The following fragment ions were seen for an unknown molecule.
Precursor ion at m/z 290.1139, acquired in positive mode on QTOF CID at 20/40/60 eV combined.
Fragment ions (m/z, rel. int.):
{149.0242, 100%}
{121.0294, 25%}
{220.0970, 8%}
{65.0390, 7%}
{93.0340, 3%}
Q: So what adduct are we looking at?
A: [M+H]+
Q: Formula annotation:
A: C14H15N3O4
Q: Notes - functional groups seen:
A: carboxylic acid; amide; benzene ring
Q: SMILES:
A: CC(C)C(NC(=O)c1ccc(C(=O)O)cc1)c1ncon1
